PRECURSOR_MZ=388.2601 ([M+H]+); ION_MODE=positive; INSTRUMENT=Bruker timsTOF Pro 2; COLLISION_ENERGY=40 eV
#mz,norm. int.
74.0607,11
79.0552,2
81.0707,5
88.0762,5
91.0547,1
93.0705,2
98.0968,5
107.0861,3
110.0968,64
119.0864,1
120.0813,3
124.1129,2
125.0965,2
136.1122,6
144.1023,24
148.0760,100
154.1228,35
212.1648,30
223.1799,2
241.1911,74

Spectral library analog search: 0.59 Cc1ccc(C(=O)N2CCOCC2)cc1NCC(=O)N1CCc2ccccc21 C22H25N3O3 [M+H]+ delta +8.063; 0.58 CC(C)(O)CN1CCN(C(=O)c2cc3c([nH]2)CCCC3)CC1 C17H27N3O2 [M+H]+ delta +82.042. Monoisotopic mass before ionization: 387.2522. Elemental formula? C22H33N3O3. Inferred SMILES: C(=O)(NC1CCOC2(CCN(C(=O)c3cc4c([nH]3)CCCC4)CC2)C1)C(C)C. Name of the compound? 2-methyl-N-[9-(4,5,6,7-tetrahydro-1H-indole-2-carbonyl)-1-oxa-9-azaspiro[5.5]undecan-4-yl]propanamide.
